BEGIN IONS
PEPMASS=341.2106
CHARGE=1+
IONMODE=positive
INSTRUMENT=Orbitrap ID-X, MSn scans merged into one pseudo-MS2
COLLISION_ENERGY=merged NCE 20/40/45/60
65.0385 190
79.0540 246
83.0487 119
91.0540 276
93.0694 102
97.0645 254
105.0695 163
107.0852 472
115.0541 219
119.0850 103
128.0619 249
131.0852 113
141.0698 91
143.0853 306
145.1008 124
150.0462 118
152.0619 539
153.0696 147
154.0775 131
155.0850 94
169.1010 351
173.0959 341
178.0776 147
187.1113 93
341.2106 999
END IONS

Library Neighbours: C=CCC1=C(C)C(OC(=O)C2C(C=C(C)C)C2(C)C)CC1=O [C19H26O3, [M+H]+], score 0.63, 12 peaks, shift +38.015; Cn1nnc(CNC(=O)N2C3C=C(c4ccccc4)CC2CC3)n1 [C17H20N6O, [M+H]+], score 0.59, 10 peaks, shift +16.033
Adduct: [M+H-H2O]+
Neutral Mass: 358.2144
Candidate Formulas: C22H30O4 (-1.5 ppm), C15H27FN6O3 (+2.9 ppm), C15H30N6O2S (-3.4 ppm), C15H27F5N4 (-4.7 ppm); 18 CHNOPSFCl formulas within 5 ppm
Formula: C22H30O4
Fragments: 173.0959 C12H13O+; 169.1010 C13H13+; 152.0619 C12H8+; 143.0853 C11H11+; 107.0852 C8H11+
Class: Androstane steroids
Smiles: CC12CCC(=O)C=C1C=CC1C2CCC2(C)C1CCC2(O)CCC(=O)O
Name: Canrenoic acid
